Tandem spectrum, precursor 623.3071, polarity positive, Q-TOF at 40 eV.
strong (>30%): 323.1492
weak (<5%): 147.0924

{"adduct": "[2M+Na]+", "formula": "C16H20N4O2", "groups": "amide, pyrimidine", "smiles": "Cc1ccnc(C(NC(=O)c2cc(C(C)C)on2)C2CC2)n1", "name": "N-[cyclopropyl(4-methylpyrimidin-2-yl)methyl]-5-(propan-2-yl)-1,2-oxazole-3-carboxamide"}
